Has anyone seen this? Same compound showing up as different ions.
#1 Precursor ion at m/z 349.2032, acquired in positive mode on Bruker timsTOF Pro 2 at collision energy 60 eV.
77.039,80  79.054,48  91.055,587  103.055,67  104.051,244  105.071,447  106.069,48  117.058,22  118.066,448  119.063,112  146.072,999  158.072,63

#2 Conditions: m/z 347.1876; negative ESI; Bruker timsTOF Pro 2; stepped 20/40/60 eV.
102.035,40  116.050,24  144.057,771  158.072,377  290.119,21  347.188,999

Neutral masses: 348.1959 from 349.2032 as [M+H]+, 348.1949 from 347.1876 as [M-H]-.
Q: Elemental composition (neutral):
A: C21H24N4O
Q: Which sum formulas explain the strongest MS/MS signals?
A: from the [M+H]+ precursor, 146.072 C8H8N3+, 118.066 C8H8N+, 104.051 C7H6N+, 91.055 C7H7+, 77.039 C6H5+
Q: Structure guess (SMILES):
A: CC(C)(C)C(NC(=O)Cn1cnc(-c2ccccc2)n1)c1ccccc1
